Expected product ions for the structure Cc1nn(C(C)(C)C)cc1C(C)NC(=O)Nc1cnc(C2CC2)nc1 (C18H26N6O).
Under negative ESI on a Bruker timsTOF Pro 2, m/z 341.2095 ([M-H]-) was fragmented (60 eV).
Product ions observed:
productMz = [106.054,107.062,132.056,133.065,134.073]
intensity = [4,59,3,11,100]
Collision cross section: 198.5
